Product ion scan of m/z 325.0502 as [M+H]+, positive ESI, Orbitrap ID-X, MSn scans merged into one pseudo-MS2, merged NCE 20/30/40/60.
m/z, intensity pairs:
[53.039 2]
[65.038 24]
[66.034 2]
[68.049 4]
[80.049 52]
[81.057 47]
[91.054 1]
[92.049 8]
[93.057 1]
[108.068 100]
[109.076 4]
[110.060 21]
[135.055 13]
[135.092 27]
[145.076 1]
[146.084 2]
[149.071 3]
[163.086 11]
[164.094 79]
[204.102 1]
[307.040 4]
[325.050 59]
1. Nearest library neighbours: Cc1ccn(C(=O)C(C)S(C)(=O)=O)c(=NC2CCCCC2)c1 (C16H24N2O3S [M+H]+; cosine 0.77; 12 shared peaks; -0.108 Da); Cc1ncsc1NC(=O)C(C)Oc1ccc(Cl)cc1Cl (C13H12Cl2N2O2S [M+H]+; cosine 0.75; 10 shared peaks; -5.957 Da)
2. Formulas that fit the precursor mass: C16H11F3O2S (-0.8 ppm), C10H19ClF2O3S2 (-0.9 ppm), C15H14Cl2N2O2 (-1.0 ppm), C10H11ClF2N4O4 (-2.4 ppm); 51 CHNOPSFCl formulas within 5 ppm
3. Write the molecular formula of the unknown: C15H14Cl2N2O2
4. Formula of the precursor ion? C15H15Cl2N2O2+
5. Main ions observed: 164.094 C9H12N2O+, 163.086 C9H11N2O+, 135.092 C8H11N2+, 135.055 C7H7N2O+, 109.076 C6H9N2+, 108.068 C6H8N2+, 92.049 C6H6N+, 80.049 C5H6N+
6. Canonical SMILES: Cc1ccnc(NC(=O)C(C)Oc2ccc(Cl)cc2Cl)c1
